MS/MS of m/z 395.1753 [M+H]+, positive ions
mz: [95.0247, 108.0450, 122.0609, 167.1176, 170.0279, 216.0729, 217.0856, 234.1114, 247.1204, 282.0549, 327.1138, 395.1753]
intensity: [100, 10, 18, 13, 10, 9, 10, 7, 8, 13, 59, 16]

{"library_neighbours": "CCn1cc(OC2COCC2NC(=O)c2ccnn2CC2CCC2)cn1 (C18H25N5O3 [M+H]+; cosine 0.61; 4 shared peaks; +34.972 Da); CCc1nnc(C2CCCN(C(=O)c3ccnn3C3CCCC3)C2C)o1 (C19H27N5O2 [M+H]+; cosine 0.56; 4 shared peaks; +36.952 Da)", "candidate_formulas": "C17H24FN6O2P (-0.5 ppm), C18H26N4O4S (+1.4 ppm), C20H24F2N2O4 (-6.1 ppm); 109 CHNOPSFCl formulas within 10 ppm", "formula": "C18H26N4O4S", "fragments": "327.1138 C13H19N4O4S+; 282.0549 C11H12N3O4S+; 167.1176 C9H15N2O+; 122.0609 C7H8NO+; 95.0247 C4H3N2O+", "rdbe": "8", "smiles": "CN(C)C(=O)C1CCS(=O)(=O)C12CN(C(=O)c1ccnn1C1CCCC1)C2", "instrument": "Bruker timsTOF Pro 2", "collision_energy": "20/40/60 eV combined", "ccs": "289.4"}
